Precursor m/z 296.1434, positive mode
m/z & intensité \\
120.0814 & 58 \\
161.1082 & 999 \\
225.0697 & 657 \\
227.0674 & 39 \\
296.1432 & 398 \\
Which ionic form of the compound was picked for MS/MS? [M+H]+. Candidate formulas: C22H17N (+0.1 ppm), C14H21N3O2S (+2.3 ppm), C13H26ClNO2S (-3.9 ppm), C14H18FN3O3 (+9.8 ppm); 23 CHNOPSFCl formulas within 10 ppm. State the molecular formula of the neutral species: C14H21N3O2S. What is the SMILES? O=S(=O)(N1CCCC1)N1CCN(c2ccccc2)CC1. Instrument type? Bruker timsTOF Pro 2. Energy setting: 20 eV. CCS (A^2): 163.8.
